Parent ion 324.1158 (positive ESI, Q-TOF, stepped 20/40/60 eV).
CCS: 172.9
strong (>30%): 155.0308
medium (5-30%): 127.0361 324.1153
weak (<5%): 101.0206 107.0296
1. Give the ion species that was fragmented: [M+H]+
2. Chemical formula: C15H15F2N3O3
3. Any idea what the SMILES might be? n1[nH]c(=O)oc1C1CCN(C(=O)c2c(F)ccc(C)c2F)CC1
